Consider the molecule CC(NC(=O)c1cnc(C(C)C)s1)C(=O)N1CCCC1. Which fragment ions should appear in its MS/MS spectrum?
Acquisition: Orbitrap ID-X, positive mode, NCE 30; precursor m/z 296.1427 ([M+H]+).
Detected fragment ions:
72.081; 28 (C4H10N+) | 154.032; 8 (C7H8NOS+) | 197.074; 100 (C9H13N2OS+) | 225.070; 4 (C10H13N2O2S+)
